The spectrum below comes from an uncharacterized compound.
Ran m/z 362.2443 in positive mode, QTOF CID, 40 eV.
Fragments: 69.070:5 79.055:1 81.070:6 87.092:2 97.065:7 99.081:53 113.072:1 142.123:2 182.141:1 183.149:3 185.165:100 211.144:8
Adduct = [M+H]+
Neutral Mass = 361.2365
Precursor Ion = C20H32N3O3+
Fragments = 211.144 C11H19N2O2+, 185.165 C10H21N2O+, 99.081 C6H11O+, 97.065 C6H9O+, 81.070 C6H9+
Formula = C20H31N3O3
Rdbe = 7
Groups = methoxy, tertiary amine, urea, benzene ring, piperazine
Smiles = COC(CNC(=O)N1CCN(CC2CCOCC2)CC1)c1ccccc1
Name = N-(2-methoxy-2-phenylethyl)-4-[(oxan-4-yl)methyl]piperazine-1-carboxamide
